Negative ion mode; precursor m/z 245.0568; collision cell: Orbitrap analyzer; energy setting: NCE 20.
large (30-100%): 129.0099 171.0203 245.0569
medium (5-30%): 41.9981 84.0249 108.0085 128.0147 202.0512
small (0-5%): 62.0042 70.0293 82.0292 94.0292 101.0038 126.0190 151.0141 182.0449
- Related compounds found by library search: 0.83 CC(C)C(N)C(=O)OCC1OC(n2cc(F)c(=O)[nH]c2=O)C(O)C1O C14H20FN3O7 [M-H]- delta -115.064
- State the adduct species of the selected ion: [M-H]-
- Which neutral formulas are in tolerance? C10H12F2N2OS (+1.0 ppm), C6H16Cl2N4O2 (-3.9 ppm), C9H11FN2O5 (-4.6 ppm); 10 CHNOPSFCl formulas within 5 ppm
- Which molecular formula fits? C9H11FN2O5
- Which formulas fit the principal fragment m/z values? 202.0512 C8H9FNO4-, 108.0085 C5H2NO2-, 41.9981 CNO-
- How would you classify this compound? Nucleosides, nucleotides, and analogues > 5-deoxyribonucleosides
- Putative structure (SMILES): CC1OC(n2cc(F)c(=O)[nH]c2=O)C(O)C1O
- Which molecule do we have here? doxifluridine
